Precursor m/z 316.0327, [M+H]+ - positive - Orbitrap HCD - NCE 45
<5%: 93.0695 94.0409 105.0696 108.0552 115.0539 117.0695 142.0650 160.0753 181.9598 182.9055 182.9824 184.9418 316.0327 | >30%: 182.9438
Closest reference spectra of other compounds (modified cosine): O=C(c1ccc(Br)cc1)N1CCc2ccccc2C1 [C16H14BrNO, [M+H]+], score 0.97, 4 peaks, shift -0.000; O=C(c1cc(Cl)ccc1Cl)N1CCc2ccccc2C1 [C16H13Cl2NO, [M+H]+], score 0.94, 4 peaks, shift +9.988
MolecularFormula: C16H14BrNO
Ion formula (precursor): C16H15BrNO+
Annotate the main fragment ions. 182.9438 C7H4BrO+; 117.0695 C9H9+
What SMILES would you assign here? O=C(c1ccccc1Br)N1CCc2ccccc2C1
